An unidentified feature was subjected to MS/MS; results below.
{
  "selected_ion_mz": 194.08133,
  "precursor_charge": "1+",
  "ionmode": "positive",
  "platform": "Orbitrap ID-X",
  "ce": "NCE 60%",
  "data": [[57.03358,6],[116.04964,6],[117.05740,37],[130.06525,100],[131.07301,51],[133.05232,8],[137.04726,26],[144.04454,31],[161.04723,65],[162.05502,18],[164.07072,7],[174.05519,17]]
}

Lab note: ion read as [M+H]+, so M = 194.08133 - 1.0073 = 193.0741 Da.
Formula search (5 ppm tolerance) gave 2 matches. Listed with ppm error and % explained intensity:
C10H11NO3 +0.8 ppm, 87%
C8H13F2NS +2.0 ppm, 0%
Second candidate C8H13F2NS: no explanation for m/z 130.06525. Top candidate C10H11NO3: C9H8N+.
best_formula=C10H11NO3 ppm_error=+0.8 rdbe=6
Sub-formulas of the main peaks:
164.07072 C9H10NO2+, loss of formaldehyde (CH2O)
162.05502 C9H8NO2+, loss of CH4O
161.04723 C9H7NO2+, loss of CH5O
144.04454 C9H6NO+, loss of CH6O2
137.04726 C7H7NO2+, loss of C3H5O
133.05232 C8H7NO+, loss of C2H5O2
131.07301 C9H9N+, loss of CH3O3
130.06525 C9H8N+, loss of CH4O3
117.05740 C8H7N+, loss of C2H5O3
The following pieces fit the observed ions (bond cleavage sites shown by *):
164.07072 *CCC(*)c1cc(C(=O)O)ccn1
162.05502 *CCC(*)c1cc(C(=O)O)ccn1
161.04723 *CCC(*)c1cc(C(=O)O)ccn1
137.04726 *C(*)c1cc(C(=O)O)ccn1
Answer: C10H11NO3, O=C(O)c1ccnc(C2CCCO2)c1
